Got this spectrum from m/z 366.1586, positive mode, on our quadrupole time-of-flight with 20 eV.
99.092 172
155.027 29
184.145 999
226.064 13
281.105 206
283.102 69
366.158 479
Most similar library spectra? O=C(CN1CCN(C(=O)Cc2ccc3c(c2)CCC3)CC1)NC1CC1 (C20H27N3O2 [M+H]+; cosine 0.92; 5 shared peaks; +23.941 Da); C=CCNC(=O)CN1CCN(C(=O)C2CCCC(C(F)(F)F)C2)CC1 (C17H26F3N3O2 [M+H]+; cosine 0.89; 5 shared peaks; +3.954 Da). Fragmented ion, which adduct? [M+H]+. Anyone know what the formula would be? C18H24ClN3O3. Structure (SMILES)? COc1ccc(Cl)cc1CC(=O)N1CCN(CC(=O)NC2CC2)CC1.
